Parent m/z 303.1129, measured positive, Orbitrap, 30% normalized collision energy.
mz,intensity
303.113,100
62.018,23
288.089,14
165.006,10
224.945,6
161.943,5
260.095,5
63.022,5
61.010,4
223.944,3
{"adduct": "[M+H]+", "neutral_mass": "302.1055", "candidate_formulas": "C19H14N2O2 (+0.3 ppm), C11H16ClFN6O (-0.6 ppm), C12H14N8S (-2.0 ppm); 26 CHNOPSFCl formulas within 5 ppm", "formula": "C19H14N2O2", "precursor_ion": "C19H15N2O2+", "fragments": "288.089 C18H12N2O2+, 260.095 C17H12N2O+", "rdbe": "14", "smiles": "COc1nc2c(c(-c3ccco3)c1C#N)CCc1ccccc1-2"}
